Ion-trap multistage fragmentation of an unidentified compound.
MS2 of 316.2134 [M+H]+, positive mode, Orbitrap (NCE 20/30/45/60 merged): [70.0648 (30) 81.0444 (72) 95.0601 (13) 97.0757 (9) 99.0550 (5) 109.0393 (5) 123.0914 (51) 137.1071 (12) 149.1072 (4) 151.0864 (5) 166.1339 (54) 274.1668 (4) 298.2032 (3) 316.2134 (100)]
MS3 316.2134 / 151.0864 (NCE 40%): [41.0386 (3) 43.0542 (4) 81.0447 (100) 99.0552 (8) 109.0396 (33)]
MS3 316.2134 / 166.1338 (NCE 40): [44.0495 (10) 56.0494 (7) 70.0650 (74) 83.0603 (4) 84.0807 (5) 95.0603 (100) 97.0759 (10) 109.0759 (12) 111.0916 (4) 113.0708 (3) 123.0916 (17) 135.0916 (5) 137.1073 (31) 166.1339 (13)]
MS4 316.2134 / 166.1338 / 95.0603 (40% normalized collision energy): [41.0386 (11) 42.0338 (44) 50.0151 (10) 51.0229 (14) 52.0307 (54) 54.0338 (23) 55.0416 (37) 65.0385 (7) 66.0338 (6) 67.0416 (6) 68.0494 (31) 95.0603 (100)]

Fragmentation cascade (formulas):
C17H26N5O+, minus C9H15N3 gives C8H11N2O+
C17H26N5O+, minus C8H10N2O gives C9H16N3+, minus C4H9N gives C5H7N2+
- Molecular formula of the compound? C17H25N5O
- Tentative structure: CC(C)n1ccc(CC(=O)N2CCCC(c3ccnn3C)C2)n1
